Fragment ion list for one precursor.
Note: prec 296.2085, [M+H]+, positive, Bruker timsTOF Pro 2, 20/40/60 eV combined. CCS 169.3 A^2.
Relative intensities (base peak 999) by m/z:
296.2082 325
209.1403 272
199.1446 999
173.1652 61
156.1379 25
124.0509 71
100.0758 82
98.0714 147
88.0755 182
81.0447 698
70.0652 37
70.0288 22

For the [M+H]+ case the neutral comes to 296.2085 - 1.0073 = 295.2012 Da.
We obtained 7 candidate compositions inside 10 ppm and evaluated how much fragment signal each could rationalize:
C14H25N5O2 +1.3 ppm, 100%
C11H26FN5O3 -2.5 ppm, 25%
C9H26ClN9 +4.2 ppm, 28%
C12H30N3O3P -4.3 ppm, 25%
C12H24F3N5 +9.6 ppm, 35%
Fragment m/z 199.1446 (C10H19N2O2+) is derivable from C14H25N5O2 only; C12H24F3N5 lacks the atoms for it.
Preferred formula C14H25N5O2 -- +1.3 ppm, RDBE 5, strongest fragment support.
Main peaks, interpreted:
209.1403 C10H17N4O+, loss of morpholine (C4H9NO)
199.1446 C10H19N2O2+, loss of C4H7N3
124.0509 C5H6N3O+, loss of C9H20N2O
100.0758 C5H10NO+, loss of C9H16N4O; methylene-morpholinium
98.0714 C4H8N3+, loss of C10H18N2O2
88.0755 C4H10NO+, loss of C10H16N4O
81.0447 C4H5N2+, loss of C10H21N3O2
Matched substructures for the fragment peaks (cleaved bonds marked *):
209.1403 *C(CNC(=O)NCc1cc[nH]n1)C(C)C
199.1446 *C(=O)NCC(C(C)C)N1CCOCC1
124.0509 *C(=O)NCc1cc[nH]n1
100.0758 *C(*)N1CCOCC1
The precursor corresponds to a C14H25N5O2 species with structure O1CCN(C(CNC(=O)NCc2cc[nH]n2)C(C)C)CC1.
